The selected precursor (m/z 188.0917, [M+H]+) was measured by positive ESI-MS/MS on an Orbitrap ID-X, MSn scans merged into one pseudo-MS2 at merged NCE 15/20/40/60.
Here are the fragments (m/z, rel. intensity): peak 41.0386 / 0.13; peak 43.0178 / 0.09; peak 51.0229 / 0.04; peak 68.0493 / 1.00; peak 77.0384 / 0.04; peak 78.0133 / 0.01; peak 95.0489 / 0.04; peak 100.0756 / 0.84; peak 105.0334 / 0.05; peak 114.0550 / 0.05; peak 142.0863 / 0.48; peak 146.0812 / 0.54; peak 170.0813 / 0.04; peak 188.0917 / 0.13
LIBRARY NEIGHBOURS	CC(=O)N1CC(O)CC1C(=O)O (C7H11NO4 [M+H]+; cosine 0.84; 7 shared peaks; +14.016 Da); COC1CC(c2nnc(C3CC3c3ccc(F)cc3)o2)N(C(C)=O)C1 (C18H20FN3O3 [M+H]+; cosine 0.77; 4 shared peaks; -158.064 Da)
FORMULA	C8H13NO4
NEUTRAL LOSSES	C2H2O (ketene) to 146.0812; CH2O2 (formic acid (or H2O + CO)) to 142.0863
SMILES	COC1CC(C(=O)O)N(C(C)=O)C1
